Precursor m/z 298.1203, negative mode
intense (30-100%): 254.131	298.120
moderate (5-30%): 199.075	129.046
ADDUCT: [M-H]-
FORMULA: C16H17N3O3
FRAGMENTS: 254.131 C15H16N3O-; 129.046 C8H5N2-
RDBE: 10
GROUPS: carboxylic acid, amide, benzene ring, piperidine
SMILES: CC1CCC(C(=O)O)CN1C(=O)c1ccc2nccnc2c1
INSTRUMENT: Bruker timsTOF Pro 2
COLLISION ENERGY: 20 eV
CCS: 177.8
